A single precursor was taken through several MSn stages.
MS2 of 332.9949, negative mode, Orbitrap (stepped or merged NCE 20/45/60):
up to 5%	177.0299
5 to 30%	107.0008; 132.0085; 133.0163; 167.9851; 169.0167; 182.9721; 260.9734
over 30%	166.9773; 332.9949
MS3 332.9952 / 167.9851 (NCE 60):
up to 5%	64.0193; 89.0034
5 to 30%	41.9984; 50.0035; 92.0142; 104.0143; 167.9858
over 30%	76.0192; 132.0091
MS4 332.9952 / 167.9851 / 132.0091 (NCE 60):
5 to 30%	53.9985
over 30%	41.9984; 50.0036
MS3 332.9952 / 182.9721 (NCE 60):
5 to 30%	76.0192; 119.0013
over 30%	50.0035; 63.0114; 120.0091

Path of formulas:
C11H10ClN2O6S-, minus C4H7NO4S gives C7H3ClNO2-, minus ClH gives C7H2NO2-
How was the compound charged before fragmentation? [M-H]-
Give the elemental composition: C11H11ClN2O6S
Connectivity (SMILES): O=S(=O)(c1cc2oc(=O)[nH]c2cc1Cl)N(C)CCC(=O)O
Name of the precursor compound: 3-(N-methyl-5-chloro-2-oxo-2,3-dihydro-1,3-benzoxazole-6-sulfonamido)propanoic acid
